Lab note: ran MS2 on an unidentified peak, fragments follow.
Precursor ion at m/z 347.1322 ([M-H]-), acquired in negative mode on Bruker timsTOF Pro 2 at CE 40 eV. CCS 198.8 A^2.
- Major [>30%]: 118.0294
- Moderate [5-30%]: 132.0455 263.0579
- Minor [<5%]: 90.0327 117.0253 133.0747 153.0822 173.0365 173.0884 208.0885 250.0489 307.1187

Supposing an [M-H]- ion, M works out to 347.1322 + 1.0073 = 348.1395 Da.
formula_candidates=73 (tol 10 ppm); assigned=C17H18F2N4O2; error=-0.9 ppm; rdbe=10
Fragment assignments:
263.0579 C14H7N4O2-, loss of C3H10F2
173.0884 C8H11F2N2-, loss of C9H6N2O2
132.0455 C8H6NO-, loss of C9H11F2N3O
118.0294 C7H4NO-, loss of C10H13F2N3O
117.0253 C4H3F2N2-, loss of C13H14N2O2
Substructure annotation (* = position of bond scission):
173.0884 *c1cnn(CC(C)C)c1C(F)F
132.0455 *Cc1nc2ccccc2o1
118.0294 *c1nc2ccccc2o1
117.0253 *c1cnn(*)c1C(F)F
Assigned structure CC(C)Cn1ncc(C(=O)NCc2nc3ccccc3o2)c1C(F)F; molecular formula C17H18F2N4O2.
